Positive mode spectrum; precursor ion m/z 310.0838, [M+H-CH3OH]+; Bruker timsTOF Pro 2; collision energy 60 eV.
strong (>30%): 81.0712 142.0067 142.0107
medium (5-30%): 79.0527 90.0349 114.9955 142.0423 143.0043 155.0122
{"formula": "C16H20ClNO5", "precursor_ion": "C15H17ClNO4+", "groups": "carboxylic acid, amide, methoxy, benzene ring, aryl chloride", "smiles": "COC1(C(=O)Nc2ccc(OCC(=O)O)c(Cl)c2)CCCCC1", "name": "2-[2-chloro-4-(1-methoxycyclohexaneamido)phenoxy]acetic acid"}
